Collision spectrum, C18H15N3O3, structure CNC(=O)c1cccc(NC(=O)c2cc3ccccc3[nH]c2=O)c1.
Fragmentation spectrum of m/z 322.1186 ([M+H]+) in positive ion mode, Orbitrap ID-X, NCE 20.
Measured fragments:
190.0498; 1.00
291.0765; 0.30 "C17H11N2O3+"
304.1082; 0.12 "C18H14N3O2+"
133.0759; 0.10 "C8H9N2+"
172.0397; 0.03 "C10H6NO2+"
322.1176; 0.03 "C18H16N3O3+"
120.0444; 0.03 "C7H6NO+"
